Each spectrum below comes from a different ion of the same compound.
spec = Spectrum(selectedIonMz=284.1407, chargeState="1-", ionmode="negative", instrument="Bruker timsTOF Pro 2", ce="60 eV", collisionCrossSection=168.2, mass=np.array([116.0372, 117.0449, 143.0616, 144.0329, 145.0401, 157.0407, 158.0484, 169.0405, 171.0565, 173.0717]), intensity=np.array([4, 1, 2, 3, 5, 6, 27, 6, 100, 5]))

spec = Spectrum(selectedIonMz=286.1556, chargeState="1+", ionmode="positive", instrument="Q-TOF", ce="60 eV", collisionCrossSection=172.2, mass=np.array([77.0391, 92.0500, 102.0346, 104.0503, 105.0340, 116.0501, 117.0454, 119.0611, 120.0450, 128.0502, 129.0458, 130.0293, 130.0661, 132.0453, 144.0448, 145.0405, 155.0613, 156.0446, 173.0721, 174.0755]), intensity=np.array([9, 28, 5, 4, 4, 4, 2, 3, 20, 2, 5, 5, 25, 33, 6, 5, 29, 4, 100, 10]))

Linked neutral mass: 285.1480 from 284.1407 as [M-H]-; 285.1483 from 286.1556 as [M+H]+
Formula	C16H19N3O2
Fragments	from the [M+H]+ precursor, 173.0721 C10H9N2O+; 155.0613 C10H7N2+; 144.0448 C9H6NO+; 92.0500 C6H6N+; 77.0391 C6H5+
Smiles	CC(NC(=O)CCc1nc2ccccc2c(=O)[nH]1)C1CC1
